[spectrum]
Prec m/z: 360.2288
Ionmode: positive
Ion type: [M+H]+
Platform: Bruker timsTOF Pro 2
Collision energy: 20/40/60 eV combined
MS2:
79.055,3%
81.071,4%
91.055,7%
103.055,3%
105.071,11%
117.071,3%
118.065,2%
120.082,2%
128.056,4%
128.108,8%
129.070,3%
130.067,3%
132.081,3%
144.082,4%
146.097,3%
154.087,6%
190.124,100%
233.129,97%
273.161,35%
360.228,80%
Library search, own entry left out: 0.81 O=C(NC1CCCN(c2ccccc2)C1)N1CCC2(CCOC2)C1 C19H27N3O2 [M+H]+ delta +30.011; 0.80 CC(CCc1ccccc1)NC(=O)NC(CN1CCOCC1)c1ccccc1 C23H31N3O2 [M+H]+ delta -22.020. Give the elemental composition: C20H29N3O3. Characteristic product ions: 91.055 = benzyl/tropylium. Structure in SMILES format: O=C(NC(CN1CCOCC1)c1ccccc1)N1CC2(CCOCC2)C1.
